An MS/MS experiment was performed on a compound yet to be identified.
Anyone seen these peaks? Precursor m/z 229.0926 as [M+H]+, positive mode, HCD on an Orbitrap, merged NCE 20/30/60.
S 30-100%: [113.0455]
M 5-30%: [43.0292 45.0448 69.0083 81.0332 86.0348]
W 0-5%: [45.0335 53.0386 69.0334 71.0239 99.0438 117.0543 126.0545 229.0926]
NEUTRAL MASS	228.0859
FORMULA	C8H12N4O4
GROUPS	alcohol
SMILES	Nc1ncn(C2CC(O)C(CO)O2)c(=O)n1
NAME	Decitabine
